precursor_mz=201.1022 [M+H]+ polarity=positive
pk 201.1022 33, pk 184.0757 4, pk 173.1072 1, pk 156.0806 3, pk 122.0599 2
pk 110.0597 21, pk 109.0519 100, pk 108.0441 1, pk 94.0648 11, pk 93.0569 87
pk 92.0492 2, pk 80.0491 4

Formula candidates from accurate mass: C12H12N2O (-0.2 ppm), C4H14ClFN6 (-1.6 ppm)
Formula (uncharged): C12H12N2O
Annotated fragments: 110.0597 C6H8NO+; 109.0519 C6H7NO+; 93.0569 C6H7N+
Tentative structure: c1cccc(CNc2ccccc2O)n1
Instrument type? Orbitrap ID-X
CE: NCE 30
